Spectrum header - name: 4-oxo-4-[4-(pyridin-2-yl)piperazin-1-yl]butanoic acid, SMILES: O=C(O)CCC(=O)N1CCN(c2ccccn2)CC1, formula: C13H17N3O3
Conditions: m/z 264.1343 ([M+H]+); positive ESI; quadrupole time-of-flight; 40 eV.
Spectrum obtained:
73.0282 (8, C3H5O2+), 78.0337 (21, C5H4N+), 94.0650 (3, C6H8N+), 95.0600 (5, C5H7N2+), 98.0598 (6, C5H8NO+), 101.0236 (9, C4H5O3+), 105.0448 (3, C6H5N2+), 119.0602 (5, C7H7N2+), 121.0764 (100, C7H9N2+), 126.0551 (6, C6H8NO2+), 131.0608 (2, C8H7N2+), 132.0686 (7, C8H8N2+), 147.0921 (63, C9H11N2+), 162.1031 (3, C9H12N3+), 164.1187 (13, C9H14N3+), 218.1277 (3, C12H16N3O+)
